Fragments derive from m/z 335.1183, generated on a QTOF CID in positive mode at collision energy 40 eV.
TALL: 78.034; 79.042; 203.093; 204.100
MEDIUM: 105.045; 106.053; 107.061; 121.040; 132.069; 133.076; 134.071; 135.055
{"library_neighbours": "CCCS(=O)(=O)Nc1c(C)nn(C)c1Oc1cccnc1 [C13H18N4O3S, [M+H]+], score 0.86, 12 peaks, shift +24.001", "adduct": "[M+H]+", "neutral_mass": "334.1100", "formula": "C15H18N4O3S", "smiles": "C#CCCCS(=O)(=O)Nc1c(C)nn(C)c1Oc1cccnc1"}
